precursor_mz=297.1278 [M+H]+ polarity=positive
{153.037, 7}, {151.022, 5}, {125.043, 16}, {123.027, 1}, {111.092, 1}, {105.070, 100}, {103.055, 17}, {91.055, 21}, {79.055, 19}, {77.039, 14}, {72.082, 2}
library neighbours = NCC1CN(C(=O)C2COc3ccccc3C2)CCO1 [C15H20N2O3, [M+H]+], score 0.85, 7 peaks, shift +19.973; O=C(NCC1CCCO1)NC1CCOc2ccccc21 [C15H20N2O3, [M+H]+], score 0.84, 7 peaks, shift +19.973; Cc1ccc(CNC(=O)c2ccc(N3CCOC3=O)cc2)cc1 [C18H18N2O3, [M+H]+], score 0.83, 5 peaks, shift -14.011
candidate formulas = C19H17FO2 (-2.5 ppm), C13H25ClO3S (-2.6 ppm), C14H20N2O3S (+3.6 ppm), C12H17FN6S (-4.8 ppm), C6H16F4N6O3 (-5.0 ppm); 33 CHNOPSFCl formulas within 10 ppm
formula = C14H20N2O3S
smiles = Cc1ccc(C)c(S(=O)(=O)NC2C(=O)NCC2(C)C)c1
instrument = Bruker timsTOF Pro 2
collision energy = 40 eV
ccs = 166.2
